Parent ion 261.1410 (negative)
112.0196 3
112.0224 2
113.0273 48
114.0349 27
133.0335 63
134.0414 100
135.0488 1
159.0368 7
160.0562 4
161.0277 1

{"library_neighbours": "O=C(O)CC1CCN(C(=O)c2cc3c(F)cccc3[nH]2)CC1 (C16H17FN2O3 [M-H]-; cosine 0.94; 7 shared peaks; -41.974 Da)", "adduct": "[M-H]-", "formula": "C15H19FN2O", "smiles": "CC(NC(=O)c1c[nH]c2cc(F)ccc12)C(C)(C)C", "instrument": "Bruker timsTOF Pro 2", "collision_energy": "60 eV", "ccs": "165.6"}
